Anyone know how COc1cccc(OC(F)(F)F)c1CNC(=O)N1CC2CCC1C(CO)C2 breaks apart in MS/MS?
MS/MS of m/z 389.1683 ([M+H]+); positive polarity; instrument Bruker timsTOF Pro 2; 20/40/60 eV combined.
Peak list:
77.0385: 6 <C6H5+> / 79.0541: 28 <C6H7+> / 81.0698: 5 <C6H9+> / 83.0291: 4 / 91.0545: 14 <C7H7+> / 93.0700: 6 <C7H9+> / 95.0856: 3 <C7H11+> / 97.1014: 4 <C7H13+> / 105.0702: 10 <C8H9+> / 107.0859: 29 <C8H11+> / 109.0450: 29 / 111.0608: 5 / 122.0967: 4 <C8H12N+> / 125.0963: 5 <C8H13O+> / 142.1229: 3 <C8H16NO+> / 150.0915: 18 <C9H12NO+> / 168.1023: 29 <C9H14NO2+> / 177.0525: 4 <C8H8F3O+> / 205.0474: 62 <C9H8F3O2+> / 389.1690: 100 <C18H24F3N2O4+>
Ion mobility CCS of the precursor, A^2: 184.8
